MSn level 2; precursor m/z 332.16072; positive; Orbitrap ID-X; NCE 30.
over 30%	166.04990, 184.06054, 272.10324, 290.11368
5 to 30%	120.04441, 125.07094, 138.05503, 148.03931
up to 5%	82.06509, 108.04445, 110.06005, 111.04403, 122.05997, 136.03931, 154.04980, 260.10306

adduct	[M+H]+
neutral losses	C3H6 (propene) to 290.11368
formula	C17H21N3O4
name	5-(oxolan-2-yl)-N-{[2-(propan-2-yloxy)pyridin-4-yl]methyl}-1,3-oxazole-4-carboxamide
smiles	C(NC(=O)c1ncoc1C1CCCO1)c1ccnc(OC(C)C)c1
